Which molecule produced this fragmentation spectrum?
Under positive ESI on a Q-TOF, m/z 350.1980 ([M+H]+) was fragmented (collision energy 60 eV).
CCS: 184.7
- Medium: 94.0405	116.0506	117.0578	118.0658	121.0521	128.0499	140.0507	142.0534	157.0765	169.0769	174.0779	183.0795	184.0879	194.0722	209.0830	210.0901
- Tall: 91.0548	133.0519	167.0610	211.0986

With [M+H]+ as the ion type, we get M = 350.1980 - 1.0073 = 349.1907.
Accurate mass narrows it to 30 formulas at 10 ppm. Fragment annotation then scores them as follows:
C20H23N5O +1.3 ppm, 100%
C17H24FN5O2 -1.9 ppm, 72%
C17H27N5OS -8.3 ppm, 72%
C20H23N5O (+1.3 ppm, RDBE 12) gives the best fit to the product ions.
Consistent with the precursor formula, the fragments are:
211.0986 C12H11N4+, loss of C8H13NO
174.0779 C8H8N5+, loss of C12H16O
133.0519 C6H5N4+, loss of C14H19NO
128.0499 C9H6N+, loss of C11H18N4O
121.0521 C5H5N4+, loss of C15H19NO
118.0658 C8H8N+, loss of C12H16N4O
117.0578 C8H7N+, loss of C12H17N4O
116.0506 C8H6N+, loss of C12H18N4O
91.0548 C7H7+, loss of C13H17N5O; benzyl/tropylium
What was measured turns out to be c1cccc(C2CN(c3nccn4c(C5CC5)nnc34)C(C)(C)CO2)c1, i.e. C20H23N5O.
